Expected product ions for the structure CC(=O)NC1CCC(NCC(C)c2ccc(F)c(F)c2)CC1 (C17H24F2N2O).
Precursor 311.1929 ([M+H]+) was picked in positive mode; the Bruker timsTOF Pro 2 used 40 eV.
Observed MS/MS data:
tall [30-100%]:
81.070 [C6H9+], 98.097 [C6H12N+], 127.036 [C7H5F2+]
medium [5-30%]:
79.054 [C6H7+], 140.107 [C8H14NO+], 155.067 [C9H9F2+]
short [0-5%]:
172.093 [C9H12F2N+], 252.156 [C15H20F2N+]
Ion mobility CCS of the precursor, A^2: 172.9
